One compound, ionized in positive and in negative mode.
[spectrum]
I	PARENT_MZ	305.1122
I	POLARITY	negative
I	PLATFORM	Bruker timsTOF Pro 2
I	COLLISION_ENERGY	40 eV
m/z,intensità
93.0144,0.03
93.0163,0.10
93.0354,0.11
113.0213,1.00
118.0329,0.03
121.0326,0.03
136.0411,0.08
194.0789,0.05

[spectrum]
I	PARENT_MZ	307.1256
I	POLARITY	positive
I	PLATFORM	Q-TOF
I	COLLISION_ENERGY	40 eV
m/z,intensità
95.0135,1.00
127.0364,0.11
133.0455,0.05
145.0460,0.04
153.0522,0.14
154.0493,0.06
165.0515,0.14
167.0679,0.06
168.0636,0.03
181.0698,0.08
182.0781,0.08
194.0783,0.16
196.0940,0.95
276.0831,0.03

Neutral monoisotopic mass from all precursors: 306.1195 from 305.1122 as [M-H]-, 306.1183 from 307.1256 as [M+H]+.
{"formula": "C16H16F2N2O2", "fragments": "from the [M+H]+ precursor, 196.0940 C11H12F2N+; 194.0783 C11H10F2N+; 165.0515 C10H7F2+; 153.0522 C9H7F2+; 95.0135 C5H3O2+", "name": "N-[2-(3,4-difluorophenyl)-1-methylpyrrolidin-3-yl]furan-3-carboxamide", "smiles": "c1cc(F)c(F)cc1C1C(NC(=O)c2ccoc2)CCN1C"}
